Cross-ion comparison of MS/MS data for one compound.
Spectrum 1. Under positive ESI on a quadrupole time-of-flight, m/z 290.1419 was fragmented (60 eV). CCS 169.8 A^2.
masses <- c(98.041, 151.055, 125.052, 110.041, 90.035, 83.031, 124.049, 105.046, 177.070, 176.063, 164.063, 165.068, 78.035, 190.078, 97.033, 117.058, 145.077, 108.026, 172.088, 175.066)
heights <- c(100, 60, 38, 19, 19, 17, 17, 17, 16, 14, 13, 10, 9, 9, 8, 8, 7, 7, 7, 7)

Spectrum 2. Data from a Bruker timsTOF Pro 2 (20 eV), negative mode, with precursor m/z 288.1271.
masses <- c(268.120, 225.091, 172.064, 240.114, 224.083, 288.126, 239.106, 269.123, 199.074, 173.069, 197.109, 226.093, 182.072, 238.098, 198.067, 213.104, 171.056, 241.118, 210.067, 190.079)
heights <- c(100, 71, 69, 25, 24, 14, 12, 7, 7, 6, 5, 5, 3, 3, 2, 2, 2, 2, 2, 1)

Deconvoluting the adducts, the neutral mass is 289.1346 from 290.1419 as [M+H]+; 289.1344 from 288.1271 as [M-H]-.
- Best-fit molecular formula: C14H16FN5O
- Which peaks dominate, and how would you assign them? from the [M-H]- precursor, 268.120 C14H14N5O-
- Resolved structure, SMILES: C1CC1c1nnnn1-c1ccc(F)c(NC(=O)C(C)C)c1
